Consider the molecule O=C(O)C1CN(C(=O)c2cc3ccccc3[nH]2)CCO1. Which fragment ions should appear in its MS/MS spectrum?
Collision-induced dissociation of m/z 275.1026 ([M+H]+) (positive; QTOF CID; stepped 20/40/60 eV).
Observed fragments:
**> 30 %** 144.045
**5–30 %** 86.061,89.039,116.050,130.051
**≤ 5 %** 158.046,275.104
Ion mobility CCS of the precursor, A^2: 160.0
